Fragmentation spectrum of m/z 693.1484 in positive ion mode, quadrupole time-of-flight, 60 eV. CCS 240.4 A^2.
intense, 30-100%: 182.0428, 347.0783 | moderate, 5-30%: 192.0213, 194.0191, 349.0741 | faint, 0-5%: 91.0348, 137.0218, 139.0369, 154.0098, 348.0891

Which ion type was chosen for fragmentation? [2M+H]+
What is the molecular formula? C15H14ClF3N2O2
Main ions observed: 192.0213 C10H7ClNO+; 182.0428 C6H7F3NO2+
What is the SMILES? Cc1[nH]c2ccc(Cl)cc2c1C(=O)N1CCC(O)(C(F)(F)F)C1
